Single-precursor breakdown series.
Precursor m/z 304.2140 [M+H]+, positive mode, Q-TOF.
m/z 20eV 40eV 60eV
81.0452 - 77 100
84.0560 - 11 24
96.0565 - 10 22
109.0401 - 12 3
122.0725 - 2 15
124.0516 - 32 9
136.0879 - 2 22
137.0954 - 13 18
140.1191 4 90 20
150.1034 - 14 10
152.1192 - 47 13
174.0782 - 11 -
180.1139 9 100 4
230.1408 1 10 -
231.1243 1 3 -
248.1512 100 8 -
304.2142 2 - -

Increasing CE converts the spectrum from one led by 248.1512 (C12H18N5O+) to one led by 81.0452 (C4H5N2+).
fragments	248.1512 C12H18N5O+; 180.1139 C9H14N3O+; 174.0782 C8H8N5+; 152.1192 C8H14N3+; 150.1034 C8H12N3+; 140.1191 C7H14N3+; 136.0879 C7H10N3+; 124.0516 C5H6N3O+
formula	C16H25N5O
smiles	CC(C)(C)c1cc(NC(=O)Cn2cccn2)n(C(C)(C)C)n1
